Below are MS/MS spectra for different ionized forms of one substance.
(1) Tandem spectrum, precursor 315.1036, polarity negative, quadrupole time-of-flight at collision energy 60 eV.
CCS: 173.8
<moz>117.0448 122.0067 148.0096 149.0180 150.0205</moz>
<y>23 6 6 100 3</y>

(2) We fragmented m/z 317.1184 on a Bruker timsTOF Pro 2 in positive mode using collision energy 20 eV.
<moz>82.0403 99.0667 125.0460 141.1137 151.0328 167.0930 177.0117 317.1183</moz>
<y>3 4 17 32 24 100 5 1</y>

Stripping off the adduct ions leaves 316.1109 from 315.1036 as [M-H]-; 316.1111 from 317.1184 as [M+H]+.
formula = C14H16N6OS
fragments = from the [M-H]- precursor, 149.0180 C7H5N2S-, 148.0096 C7H4N2S-
smiles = CC(C)n1cnnc1CNC(=O)Nc1nc2ccccc2s1
